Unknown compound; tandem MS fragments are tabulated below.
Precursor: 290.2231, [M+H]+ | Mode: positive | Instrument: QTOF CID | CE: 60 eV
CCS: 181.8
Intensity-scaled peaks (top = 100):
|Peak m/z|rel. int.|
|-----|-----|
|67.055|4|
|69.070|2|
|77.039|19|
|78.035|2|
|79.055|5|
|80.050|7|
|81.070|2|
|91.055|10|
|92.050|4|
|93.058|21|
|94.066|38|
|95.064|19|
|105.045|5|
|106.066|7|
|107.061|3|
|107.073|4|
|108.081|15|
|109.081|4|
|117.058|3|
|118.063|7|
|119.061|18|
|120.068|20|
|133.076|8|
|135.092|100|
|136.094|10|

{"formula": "C17H27N3O", "smiles": "Cn1ncc2c1CCCC2NC(=O)C1CCCC(C)(C)C1", "name": "3,3-dimethyl-N-(1-methyl-4,5,6,7-tetrahydro-1H-indazol-4-yl)cyclohexane-1-carboxamide"}
